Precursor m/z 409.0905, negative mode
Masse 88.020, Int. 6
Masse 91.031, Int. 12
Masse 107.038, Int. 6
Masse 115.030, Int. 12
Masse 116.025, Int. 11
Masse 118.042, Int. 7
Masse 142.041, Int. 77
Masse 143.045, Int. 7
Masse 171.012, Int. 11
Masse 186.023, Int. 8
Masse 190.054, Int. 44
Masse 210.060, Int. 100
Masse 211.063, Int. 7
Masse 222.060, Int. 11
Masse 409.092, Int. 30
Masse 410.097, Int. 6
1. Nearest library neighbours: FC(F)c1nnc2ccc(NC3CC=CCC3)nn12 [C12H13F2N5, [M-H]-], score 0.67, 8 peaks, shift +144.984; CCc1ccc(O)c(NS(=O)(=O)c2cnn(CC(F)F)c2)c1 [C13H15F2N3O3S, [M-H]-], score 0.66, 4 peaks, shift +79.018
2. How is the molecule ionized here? [M-H]-
3. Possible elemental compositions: C16H14ClF3N8 (-1.0 ppm), C16H16F2N6O3S (+1.2 ppm), C13H15ClN10O4 (+2.8 ppm), C12H17F6N4O3P (+8.6 ppm), C13H27ClO10S (-8.7 ppm); 236 CHNOPSFCl formulas within 10 ppm
4. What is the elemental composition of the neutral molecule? C16H16F2N6O3S
5. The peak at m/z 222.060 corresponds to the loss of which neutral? C7H9NO3S
6. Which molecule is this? N-[3-(difluoromethyl)-[1,2,4]triazolo[4,3-b]pyridazin-6-yl]-1-(4-methoxybenzenesulfonyl)azetidin-3-amine
7. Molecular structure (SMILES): COc1ccc(S(=O)(=O)N2CC(Nc3ccc4nnc(C(F)F)n4n3)C2)cc1
8. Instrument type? Bruker timsTOF Pro 2
9. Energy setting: stepped 20/40/60 eV
10. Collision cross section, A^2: 188.2
